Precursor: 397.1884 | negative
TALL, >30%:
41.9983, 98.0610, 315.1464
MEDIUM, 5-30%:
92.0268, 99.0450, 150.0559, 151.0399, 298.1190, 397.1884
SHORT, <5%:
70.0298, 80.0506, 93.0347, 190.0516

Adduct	[M-H]-
Formula	C21H26N4O4
Precursor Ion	C21H25N4O4-
Fragments	315.1464 C16H19N4O3-; 298.1190 C16H16N3O3-; 190.0516 C10H8NO3-; 150.0559 C8H8NO2-; 98.0610 C5H8NO-; 92.0268 C6H4O-; 41.9983 CNO-
Smiles	COc1cccc(C(=O)NCC(=O)N2CCCCC2c2nnc(C3CCC3)o2)c1
Instrument	Orbitrap ID-X, MSn scans merged into one pseudo-MS2
Collision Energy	NCE 20/30/40/60 merged
